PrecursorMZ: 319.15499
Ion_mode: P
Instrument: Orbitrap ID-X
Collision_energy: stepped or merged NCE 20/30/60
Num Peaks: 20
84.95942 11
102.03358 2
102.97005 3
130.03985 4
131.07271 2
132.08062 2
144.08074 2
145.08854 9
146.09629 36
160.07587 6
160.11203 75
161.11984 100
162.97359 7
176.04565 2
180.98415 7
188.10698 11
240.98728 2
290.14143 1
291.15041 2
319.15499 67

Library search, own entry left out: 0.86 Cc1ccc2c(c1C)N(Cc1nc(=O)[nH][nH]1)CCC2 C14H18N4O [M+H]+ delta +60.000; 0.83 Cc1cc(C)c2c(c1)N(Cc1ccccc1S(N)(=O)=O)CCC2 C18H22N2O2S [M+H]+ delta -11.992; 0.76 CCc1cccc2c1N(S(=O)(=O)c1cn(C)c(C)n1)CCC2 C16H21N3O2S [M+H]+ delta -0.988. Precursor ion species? [M+H]+. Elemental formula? C19H18N4O. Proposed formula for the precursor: C19H19N4O+. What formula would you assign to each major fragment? 188.10698 C12H14NO+; 161.11984 C11H15N+; 160.11203 C11H14N+; 160.07587 C10H10NO+; 146.09629 C10H12N+; 145.08854 C10H11N+; 130.03985 C7H4N3+. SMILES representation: Cc1cc(C)c2c(c1)CCCN2C(=O)c1nnc2ccccc2n1.
